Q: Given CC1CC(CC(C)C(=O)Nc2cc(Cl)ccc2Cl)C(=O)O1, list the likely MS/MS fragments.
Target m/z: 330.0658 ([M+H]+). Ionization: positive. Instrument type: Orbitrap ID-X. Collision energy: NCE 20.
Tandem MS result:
- 30-100%: 141.0908 [C8H13O2+]	169.0858 [C9H13O3+]
- 5-30%: 97.1008 [C7H13+]
- 0-5%: 55.0540 [C4H7+]	95.0853 [C7H11+]
